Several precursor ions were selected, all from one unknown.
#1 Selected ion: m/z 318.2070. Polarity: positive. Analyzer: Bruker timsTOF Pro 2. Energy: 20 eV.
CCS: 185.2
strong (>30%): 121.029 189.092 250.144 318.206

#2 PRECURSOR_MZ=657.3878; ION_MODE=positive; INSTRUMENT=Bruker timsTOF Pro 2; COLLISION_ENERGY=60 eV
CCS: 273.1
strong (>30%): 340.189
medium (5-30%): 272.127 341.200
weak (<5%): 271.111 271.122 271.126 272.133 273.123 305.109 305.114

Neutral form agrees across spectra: 317.1997 from 318.2070 as [M+H]+, 317.1993 from 657.3878 as [2M+Na]+.
Formula	C19H27NO3
Fragments	from the [M+H]+ precursor, 250.144 C14H20NO3+, 189.092 C12H13O2+, 121.029 C7H5O2+
Smiles	COCC1CCN(C(=O)c2cccc(OCC=C(C)C)c2)CC1
